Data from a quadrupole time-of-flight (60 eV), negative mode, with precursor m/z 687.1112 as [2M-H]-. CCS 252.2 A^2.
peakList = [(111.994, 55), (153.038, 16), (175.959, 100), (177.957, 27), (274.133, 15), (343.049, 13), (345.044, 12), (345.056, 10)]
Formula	C14H17ClN2O4S
Smiles	O=C(O)C1CC2CCCCC2N1S(=O)(=O)c1cncc(Cl)c1
